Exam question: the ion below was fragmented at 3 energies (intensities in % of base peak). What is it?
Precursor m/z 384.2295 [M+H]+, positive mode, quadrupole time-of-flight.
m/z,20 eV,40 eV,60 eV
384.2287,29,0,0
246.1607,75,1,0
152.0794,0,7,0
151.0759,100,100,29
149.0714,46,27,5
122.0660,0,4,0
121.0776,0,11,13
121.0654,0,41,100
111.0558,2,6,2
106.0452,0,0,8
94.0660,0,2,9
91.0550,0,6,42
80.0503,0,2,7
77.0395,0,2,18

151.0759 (C9H11O2+) dominates at low energy and 121.0654 (C8H9O+) at high energy.
1. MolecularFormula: C22H29N3O3
2. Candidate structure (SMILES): COc1ccc(CN(CC2CCC2)C(=O)C2CC2c2cnn(C)c2)c(OC)c1
